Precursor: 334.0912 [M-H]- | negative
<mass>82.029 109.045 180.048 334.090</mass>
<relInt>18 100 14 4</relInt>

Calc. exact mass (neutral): 335.0991. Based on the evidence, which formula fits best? C17H18FNO3S. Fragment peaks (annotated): 180.048 C9H10NOS-, 109.045 C7H6F-, 82.029 C4H4NO-. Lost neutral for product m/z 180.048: C8H7FO2. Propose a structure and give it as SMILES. O=C(O)c1sccc1CN1CCC(O)(Cc2ccc(F)cc2)C1. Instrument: Bruker timsTOF Pro 2. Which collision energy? stepped 20/40/60 eV. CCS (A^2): 187.2.
